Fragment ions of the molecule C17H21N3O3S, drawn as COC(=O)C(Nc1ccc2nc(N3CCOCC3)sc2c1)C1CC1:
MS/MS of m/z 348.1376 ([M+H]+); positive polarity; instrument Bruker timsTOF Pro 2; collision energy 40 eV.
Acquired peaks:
    (177.037,29)
    (178.045,12)
    (189.036,20)
    (190.044,14)
    (191.052,27)
    (220.066,9)
    (235.078,100)
    (274.102,8)
    (290.097,19)
    (304.112,9)
    (348.138,44)
